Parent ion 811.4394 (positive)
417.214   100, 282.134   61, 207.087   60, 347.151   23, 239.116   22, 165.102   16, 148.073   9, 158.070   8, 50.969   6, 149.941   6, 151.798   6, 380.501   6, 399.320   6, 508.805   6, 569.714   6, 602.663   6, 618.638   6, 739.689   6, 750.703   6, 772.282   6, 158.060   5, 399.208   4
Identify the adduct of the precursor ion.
[2M+Na]+
Identify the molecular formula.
C24H30N2O3
Putative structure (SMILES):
c1(C(Oc2cccc(C(C)C)c2)C(=O)NC2CCN(C(C)=O)CC2)ccccc1
Name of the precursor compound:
N-(1-acetylpiperidin-4-yl)-2-phenyl-2-[3-(propan-2-yl)phenoxy]acetamide
Instrument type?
Bruker timsTOF Pro 2
CE:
60 eV
Collision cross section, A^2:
286.4
